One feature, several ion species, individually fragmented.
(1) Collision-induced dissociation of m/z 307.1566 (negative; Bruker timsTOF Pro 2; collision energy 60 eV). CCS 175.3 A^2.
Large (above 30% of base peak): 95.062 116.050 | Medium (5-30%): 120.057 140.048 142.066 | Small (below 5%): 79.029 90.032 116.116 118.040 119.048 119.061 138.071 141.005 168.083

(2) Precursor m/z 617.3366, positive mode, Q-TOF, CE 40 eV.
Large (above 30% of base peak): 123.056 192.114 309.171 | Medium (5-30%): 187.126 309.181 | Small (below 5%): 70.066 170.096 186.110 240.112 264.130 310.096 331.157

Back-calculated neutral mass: 308.1639 from 307.1566 as [M-H]-, 308.1647 from 617.3366 as [2M+H]+.
Formula: C18H20N4O
Fragments: from the [M-H]- precursor, 142.066 C10H8N-; 120.057 C6H6N3-; 116.050 C8H6N-; 95.062 C5H7N2-
Smiles: n1[nH]c(C)c(C)c1C(=O)N1CCCC1C(C#N)c1ccccc1
